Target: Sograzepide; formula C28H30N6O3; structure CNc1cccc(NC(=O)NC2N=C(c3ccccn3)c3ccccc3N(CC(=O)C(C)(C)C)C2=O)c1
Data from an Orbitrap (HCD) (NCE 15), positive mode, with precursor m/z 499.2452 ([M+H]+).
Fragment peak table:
- 334.1553 13 C20H20N3O2+
- 351.1815 100 C20H23N4O2+
- 499.2450 4 C28H31N6O3+
